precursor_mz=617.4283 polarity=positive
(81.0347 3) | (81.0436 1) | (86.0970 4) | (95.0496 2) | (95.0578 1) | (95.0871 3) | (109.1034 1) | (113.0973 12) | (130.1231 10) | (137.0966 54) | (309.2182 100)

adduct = [2M+H]+
formula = C17H28N2O3
groups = urea; furan
smiles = CC(NC(=O)NC(c1ccco1)C(C)(C)C)C1CCOCC1
instrument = Bruker timsTOF Pro 2
collision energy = 20/40/60 eV combined
ccs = 248.5
